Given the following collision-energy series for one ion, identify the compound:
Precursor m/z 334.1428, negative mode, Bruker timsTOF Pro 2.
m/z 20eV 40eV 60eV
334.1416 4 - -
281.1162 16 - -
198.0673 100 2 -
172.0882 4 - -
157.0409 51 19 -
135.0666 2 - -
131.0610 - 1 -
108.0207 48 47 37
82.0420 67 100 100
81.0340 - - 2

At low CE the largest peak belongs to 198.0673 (C11H8N3O-); by high CE, 82.0420 (C3H4N3-) is largest.
1. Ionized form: [M-H]-
2. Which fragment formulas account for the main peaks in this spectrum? 281.1162 C14H13N6O-, 198.0673 C11H8N3O-, 108.0207 C4H2N3O-, 82.0420 C3H4N3-
3. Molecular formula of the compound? C17H17N7O
4. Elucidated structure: Cc1nn(-c2ccccc2)cc1NC(=O)Nc1ccn(CCC#N)n1
